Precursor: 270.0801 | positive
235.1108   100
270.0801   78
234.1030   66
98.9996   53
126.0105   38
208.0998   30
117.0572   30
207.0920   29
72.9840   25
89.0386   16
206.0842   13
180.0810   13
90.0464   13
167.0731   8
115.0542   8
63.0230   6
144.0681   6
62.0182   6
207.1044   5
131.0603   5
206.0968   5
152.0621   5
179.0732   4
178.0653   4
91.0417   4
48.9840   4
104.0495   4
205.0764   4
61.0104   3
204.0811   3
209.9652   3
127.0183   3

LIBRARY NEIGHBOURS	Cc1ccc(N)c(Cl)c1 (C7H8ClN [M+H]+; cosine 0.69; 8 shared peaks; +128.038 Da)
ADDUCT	[M+H]+
FORMULA	C15H12ClN3
FRAGMENTS	235.1108 C15H13N3+; 234.1030 C15H12N3+; 167.0731 C12H9N+; 152.0621 C12H8+; 144.0681 C9H8N2+; 127.0183 C6H6ClN+; 126.0105 C6H5ClN+; 91.0417 C6H5N+
NAME	GKI-1
SMILES	Clc1ccc(Nc2cccc(-c3cn[nH]c3)c2)cc1
INSTRUMENT	Orbitrap ID-X, MSn scans merged into one pseudo-MS2
COLLISION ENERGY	stepped or merged NCE 20/40/45/60
